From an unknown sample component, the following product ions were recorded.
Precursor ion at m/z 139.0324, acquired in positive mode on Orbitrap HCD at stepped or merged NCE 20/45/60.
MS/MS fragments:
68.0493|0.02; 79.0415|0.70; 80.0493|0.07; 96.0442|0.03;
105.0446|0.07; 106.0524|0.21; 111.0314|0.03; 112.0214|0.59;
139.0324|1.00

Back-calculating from [M+H]+, 139.0324 - 1.0073 yields a neutral mass of 138.0251 Da.
3 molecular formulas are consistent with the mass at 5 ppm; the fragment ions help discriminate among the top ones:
C6H6N2S -0.3 ppm, 96%
C5H8ClFO +2.6 ppm, 0%
C4H8FO2P +3.8 ppm, 0%
m/z 79.0415 cannot arise from C5H8ClFO, but from C6H6N2S it is readily C5H5N+.
Going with C6H6N2S here - most fragments fit it, -0.3 ppm off, RDBE 5.
My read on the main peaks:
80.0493 C5H6N+, loss of CHNS
79.0415 C5H5N+, loss of CH2NS
Fragment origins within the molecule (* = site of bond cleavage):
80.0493 *c1ccncc1
79.0415 *c1ccncc1
Here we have Thioisonicotinamide, C6H6N2S, whose SMILES is NC(=S)c1ccncc1.
Which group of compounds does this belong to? Pyridines and derivatives
